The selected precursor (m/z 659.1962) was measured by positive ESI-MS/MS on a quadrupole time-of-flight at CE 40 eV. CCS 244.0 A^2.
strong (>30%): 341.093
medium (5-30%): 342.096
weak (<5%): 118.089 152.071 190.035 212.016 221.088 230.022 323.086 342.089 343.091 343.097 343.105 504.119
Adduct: [2M+Na]+
Formula: C16H18N2O3S
Precursor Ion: C32H36N4NaO6S2+
Groups: carboxylic acid; amide; benzene ring; thiazole
Smiles: O=C(CCc1nc2ccccc2s1)NC1(C(=O)O)CCCC1
